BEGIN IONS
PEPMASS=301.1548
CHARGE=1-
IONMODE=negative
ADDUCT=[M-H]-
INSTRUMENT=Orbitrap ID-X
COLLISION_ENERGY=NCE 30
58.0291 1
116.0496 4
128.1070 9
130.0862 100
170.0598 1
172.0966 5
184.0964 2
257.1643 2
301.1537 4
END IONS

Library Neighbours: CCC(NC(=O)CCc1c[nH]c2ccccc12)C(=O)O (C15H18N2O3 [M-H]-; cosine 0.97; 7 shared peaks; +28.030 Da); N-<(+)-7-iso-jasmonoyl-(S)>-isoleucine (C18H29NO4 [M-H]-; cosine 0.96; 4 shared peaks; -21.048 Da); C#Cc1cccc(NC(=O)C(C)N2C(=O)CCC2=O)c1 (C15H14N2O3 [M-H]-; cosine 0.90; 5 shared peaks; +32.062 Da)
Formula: C17H22N2O3
Name: N-[3-(1H-indol-3-yl)propanoyl]norleucine
Smiles: CCCCC(NC(=O)CCc1c[nH]c2ccccc12)C(=O)O
